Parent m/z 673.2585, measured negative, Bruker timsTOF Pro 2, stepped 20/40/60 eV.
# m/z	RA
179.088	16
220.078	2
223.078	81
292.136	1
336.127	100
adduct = [2M-H]-
formula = C17H20FNO5
smiles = O=C(O)C1COCCN1C(=O)c1ccc(F)c(COCC2CC2)c1
